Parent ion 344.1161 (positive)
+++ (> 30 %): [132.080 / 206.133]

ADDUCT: [M+H]+
FORMULA: C15H21NO6S
FRAGMENTS: 132.080 C9H10N+
RDBE: 6
SMILES: CC1(NC(=O)c2ccc(CS(C)(=O)=O)o2)CCCCC1C(=O)O
INSTRUMENT: Bruker timsTOF Pro 2
COLLISION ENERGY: 20 eV
CCS: 186.7
